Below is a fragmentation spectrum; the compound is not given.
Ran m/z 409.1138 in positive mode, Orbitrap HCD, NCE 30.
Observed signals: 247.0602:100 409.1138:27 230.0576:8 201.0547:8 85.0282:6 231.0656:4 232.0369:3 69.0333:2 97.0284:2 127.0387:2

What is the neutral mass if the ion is [M+H]+? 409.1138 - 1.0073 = 408.1065 Da.
For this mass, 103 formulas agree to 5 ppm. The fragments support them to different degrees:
C20H24O5S2 0.0 ppm, 100%
C18H18F2N4O3S -0.6 ppm, 100%
C20H16N4O6 -1.1 ppm, 100%
C19H20O10 +2.1 ppm, 100%
Equal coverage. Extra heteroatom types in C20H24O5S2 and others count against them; C19H20O10 stands (+2.1 ppm, RDBE 10).
Observed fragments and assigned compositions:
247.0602 C13H11O5+, loss of an anhydrohexose (C6H10O5)
231.0656 C13H11O4+, loss of C6H10O6
230.0576 C13H10O4+, loss of C6H11O6
201.0547 C12H9O3+, loss of C7H12O7
85.0282 C4H5O2+, loss of C15H16O8
Biosynthetic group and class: Polyketides / Chromanes / Chromones
Most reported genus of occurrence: Ammi
The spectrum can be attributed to Khelloside, C19H20O10, COc1c2ccoc2cc2oc(COC3OC(CO)C(O)C(O)C3O)cc(=O)c12.
